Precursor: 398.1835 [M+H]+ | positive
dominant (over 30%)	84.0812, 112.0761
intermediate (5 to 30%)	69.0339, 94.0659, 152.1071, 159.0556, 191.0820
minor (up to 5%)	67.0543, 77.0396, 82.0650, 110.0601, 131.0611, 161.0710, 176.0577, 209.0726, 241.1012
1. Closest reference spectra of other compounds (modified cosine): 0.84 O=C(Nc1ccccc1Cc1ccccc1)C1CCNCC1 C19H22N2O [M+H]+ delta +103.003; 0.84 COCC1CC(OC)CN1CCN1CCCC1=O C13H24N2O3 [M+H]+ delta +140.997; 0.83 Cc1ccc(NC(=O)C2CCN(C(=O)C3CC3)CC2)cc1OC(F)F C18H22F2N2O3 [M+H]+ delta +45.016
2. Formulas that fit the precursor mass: C23H22F3N3 (-0.9 ppm), C11H25FN9O4P (+2.8 ppm), C20H23N5O4 (+3.1 ppm), C14H27F4NO7 (+9.7 ppm); 86 CHNOPSFCl formulas within 10 ppm
3. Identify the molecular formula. C20H23N5O4
4. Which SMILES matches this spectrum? C1(C(=O)N2CCC(C(=O)Nc3ccc(-n4cc(C(=O)OC)nn4)cc3)CC2)CC1
5. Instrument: Bruker timsTOF Pro 2
6. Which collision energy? 40 eV
7. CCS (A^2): 209.4
